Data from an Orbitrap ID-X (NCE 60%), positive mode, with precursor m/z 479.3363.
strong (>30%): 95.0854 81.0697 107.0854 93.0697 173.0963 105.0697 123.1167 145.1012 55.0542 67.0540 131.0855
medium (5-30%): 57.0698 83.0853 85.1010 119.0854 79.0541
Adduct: [M+H]+
Formula: C28H46O6
Smiles: CC(C)C(C)CC(O)C(C)(O)C1CCC2(O)C3=CC(=O)C4CC(O)C(O)CC4(C)C3CCC12C
Main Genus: Polyporus
